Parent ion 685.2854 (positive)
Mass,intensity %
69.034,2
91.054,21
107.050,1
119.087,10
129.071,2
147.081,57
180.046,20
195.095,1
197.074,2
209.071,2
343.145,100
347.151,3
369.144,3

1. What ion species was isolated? [2M+H]+
2. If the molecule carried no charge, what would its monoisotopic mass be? 342.1380
3. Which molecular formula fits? C19H19FN2O3
4. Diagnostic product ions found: 91.054 = benzyl/tropylium
5. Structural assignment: C=CCOc1ccccc1CNC(=O)c1ccc(F)c(NC(C)=O)c1
6. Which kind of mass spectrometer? Bruker timsTOF Pro 2
7. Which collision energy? 20/40/60 eV combined
8. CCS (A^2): 249.4
